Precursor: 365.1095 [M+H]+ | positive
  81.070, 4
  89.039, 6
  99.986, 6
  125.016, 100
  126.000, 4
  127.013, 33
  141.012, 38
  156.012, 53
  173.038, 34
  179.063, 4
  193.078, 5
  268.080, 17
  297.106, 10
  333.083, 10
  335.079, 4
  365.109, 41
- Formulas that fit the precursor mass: C12H17FN4O8 (-2.2 ppm), C18H21ClN2O2S (+2.7 ppm), C13H22Cl2N6S (+5.1 ppm), C15H17ClN6O3 (-7.8 ppm), C11H20N6O4S2 (+9.6 ppm); 131 CHNOPSFCl formulas within 10 ppm
- Formula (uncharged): C18H21ClN2O2S
- What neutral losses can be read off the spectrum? CH4O (methanol) to 333.083
- Characteristic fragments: 125.016 = chlorobenzyl
- What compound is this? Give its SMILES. COCc1nc(C(=O)NCC2(c3ccc(Cl)cc3)CCCC2)cs1
- Which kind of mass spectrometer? Bruker timsTOF Pro 2
- Energy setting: 20/40/60 eV combined
- Collision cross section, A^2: 187.7
